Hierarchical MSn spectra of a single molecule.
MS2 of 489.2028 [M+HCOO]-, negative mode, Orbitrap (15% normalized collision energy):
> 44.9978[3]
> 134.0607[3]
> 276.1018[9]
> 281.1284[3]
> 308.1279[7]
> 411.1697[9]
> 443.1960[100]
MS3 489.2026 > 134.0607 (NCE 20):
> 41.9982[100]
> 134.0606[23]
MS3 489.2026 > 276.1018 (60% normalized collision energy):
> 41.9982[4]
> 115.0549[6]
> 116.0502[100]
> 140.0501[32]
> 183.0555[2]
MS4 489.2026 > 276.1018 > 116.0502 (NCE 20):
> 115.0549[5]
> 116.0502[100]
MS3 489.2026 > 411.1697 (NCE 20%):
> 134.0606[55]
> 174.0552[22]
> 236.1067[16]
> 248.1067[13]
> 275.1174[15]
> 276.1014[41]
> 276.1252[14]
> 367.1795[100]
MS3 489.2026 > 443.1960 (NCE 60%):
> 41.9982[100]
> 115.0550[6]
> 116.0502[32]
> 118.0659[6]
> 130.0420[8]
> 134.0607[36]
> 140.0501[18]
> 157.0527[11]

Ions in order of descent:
C28H29N2O6- -(C20H21NO5)-> C8H8NO-
C28H29N2O6- -(C10H15NO4)-> C18H14NO2- -(C10H8O2)-> C8H6N-
C28H29N2O6- -(C2H6O3)-> C26H23N2O3-
C28H29N2O6- -(CH2O2)-> C27H27N2O4-
formula: C27H28N2O4
smiles: COC(=O)C(Cc1ccccc1)NC(=O)C(Cc1ccccc1)NC(=O)c1ccc(C)cc1
